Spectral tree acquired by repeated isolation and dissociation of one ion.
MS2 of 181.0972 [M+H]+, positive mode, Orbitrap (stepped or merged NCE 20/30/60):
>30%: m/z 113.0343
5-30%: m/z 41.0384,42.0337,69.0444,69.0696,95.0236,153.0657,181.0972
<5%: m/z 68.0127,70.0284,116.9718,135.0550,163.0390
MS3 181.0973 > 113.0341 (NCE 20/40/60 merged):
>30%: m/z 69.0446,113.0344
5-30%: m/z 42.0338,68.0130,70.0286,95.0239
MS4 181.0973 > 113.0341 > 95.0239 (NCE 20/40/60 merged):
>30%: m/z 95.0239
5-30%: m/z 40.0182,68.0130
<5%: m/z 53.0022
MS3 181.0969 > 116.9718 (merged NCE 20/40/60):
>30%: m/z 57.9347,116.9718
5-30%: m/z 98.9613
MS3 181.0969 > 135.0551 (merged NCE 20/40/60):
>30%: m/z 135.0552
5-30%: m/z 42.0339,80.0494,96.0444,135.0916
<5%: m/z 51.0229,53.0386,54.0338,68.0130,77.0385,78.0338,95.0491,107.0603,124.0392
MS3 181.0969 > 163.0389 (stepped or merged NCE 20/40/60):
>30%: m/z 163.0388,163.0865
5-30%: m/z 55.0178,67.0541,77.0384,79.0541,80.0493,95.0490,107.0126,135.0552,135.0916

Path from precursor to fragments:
C9H13N2O2+ -(C5H8)-> C4H5N2O2+ -(H2O)-> C4H3N2O+
C9H13N2O2+ -(C2H6O)-> C7H7N2O+
Formula: C9H12N2O2
Smiles: O=C(O)c1cnn(C2CCCC2)c1
Name: 1-cyclopentyl-1H-pyrazole-4-carboxylic acid
